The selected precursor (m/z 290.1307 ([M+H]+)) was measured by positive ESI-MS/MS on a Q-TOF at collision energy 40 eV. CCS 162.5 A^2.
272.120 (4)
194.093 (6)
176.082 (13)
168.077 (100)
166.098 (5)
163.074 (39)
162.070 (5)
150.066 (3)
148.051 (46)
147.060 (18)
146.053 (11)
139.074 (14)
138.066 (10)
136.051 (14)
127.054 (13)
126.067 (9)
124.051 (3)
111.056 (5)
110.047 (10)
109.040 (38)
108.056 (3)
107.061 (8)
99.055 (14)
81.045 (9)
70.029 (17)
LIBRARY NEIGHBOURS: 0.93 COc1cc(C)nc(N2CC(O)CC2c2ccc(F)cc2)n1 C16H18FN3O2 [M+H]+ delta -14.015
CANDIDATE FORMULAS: C9H22Cl2FN5 (-0.7 ppm), C15H16FN3O2 (+2.7 ppm), C7H20FN5O4S (+4.9 ppm), C10H16F5N3O (+7.2 ppm), C10H19N5O3S (+8.9 ppm); 25 CHNOPSFCl formulas within 10 ppm
FORMULA: C15H16FN3O2
FRAGMENTS: 168.077 C7H10N3O2+, 148.051 C7H6N3O+, 147.060 C10H8F+, 109.040 C5H5N2O+, 70.029 C3H4NO+
SMILES: c1(N2CC(O)CC2c2ccc(F)cc2)nccc(OC)n1
